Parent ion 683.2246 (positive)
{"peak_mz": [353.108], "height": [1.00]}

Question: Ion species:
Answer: [2M+Na]+
Question: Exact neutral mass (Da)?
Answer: 330.1180
Question: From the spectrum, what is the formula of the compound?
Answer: C18H16F2N2O2
Question: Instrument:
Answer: Bruker timsTOF Pro 2
Question: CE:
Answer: stepped 20/40/60 eV
Question: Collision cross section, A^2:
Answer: 241.9
